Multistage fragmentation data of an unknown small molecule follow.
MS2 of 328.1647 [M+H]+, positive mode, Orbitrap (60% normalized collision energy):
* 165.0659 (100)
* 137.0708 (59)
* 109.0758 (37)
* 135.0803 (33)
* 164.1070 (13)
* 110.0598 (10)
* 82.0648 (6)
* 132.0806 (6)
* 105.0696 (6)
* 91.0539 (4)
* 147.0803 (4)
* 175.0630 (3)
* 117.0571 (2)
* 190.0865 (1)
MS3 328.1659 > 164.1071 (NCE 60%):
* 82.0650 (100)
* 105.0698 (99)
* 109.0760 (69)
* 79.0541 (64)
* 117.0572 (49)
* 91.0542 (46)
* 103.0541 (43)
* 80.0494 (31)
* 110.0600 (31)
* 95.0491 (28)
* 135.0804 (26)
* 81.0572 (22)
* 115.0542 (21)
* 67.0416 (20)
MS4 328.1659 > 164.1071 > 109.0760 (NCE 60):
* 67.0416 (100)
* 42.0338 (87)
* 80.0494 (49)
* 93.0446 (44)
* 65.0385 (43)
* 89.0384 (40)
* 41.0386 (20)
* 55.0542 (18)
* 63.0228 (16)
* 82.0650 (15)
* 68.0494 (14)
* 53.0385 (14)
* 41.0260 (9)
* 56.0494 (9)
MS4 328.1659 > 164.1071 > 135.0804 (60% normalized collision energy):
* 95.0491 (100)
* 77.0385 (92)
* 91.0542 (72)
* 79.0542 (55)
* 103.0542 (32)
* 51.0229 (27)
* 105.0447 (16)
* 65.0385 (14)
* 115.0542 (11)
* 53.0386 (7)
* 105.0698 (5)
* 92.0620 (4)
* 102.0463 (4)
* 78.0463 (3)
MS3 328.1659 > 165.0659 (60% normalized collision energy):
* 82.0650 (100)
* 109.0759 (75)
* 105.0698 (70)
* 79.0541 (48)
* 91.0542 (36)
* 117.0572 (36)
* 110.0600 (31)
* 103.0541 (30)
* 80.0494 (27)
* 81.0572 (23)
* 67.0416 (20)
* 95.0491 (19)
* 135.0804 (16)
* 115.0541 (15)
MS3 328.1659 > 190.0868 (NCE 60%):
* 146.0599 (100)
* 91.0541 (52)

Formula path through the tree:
C18H22N3O3+ -(C8H8N2O2)-> C10H14NO+ -(CH3N)-> C9H11O+
C18H22N3O3+ -(C10H13NO)-> C8H9N2O2+
C18H22N3O3+ -(C7H10N2O)-> C11H12NO2+
- What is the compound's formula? C18H21N3O3
- Proposed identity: N-(1,4-dimethyl-2-oxo-1,2-dihydropyridin-3-yl)-5-methoxy-1,2,3,4-tetrahydroisoquinoline-2-carboxamide
- Structure, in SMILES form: COc1cccc2c1CCN(C(=O)Nc1c(C)ccn(C)c1=O)C2
